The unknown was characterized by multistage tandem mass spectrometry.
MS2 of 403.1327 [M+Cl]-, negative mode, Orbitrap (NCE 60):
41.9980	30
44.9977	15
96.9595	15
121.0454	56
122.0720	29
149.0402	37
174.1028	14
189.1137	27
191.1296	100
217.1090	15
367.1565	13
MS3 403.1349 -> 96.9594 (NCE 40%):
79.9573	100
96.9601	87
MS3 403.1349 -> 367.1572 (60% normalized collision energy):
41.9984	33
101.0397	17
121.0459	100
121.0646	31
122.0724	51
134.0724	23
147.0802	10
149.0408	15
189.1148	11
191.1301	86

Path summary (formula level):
C20H21ClFN4O2- -(ClH)-> C20H20FN4O2-
Question: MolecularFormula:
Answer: C20H21FN4O2
Question: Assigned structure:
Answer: Cc1c(C(=O)N2CCCC(c3n[nH]c(C4CC4)n3)C2)oc2ccc(F)cc12
